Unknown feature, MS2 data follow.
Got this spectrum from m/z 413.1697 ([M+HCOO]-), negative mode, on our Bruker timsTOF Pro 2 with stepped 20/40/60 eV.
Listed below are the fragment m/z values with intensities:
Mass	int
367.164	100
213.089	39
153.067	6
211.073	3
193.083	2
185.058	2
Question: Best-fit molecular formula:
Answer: C19H23F3N2O2
Question: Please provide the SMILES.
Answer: O=C(NCCNC(=O)C1(c2cccc(C(F)(F)F)c2)CCCC1)C1CC1
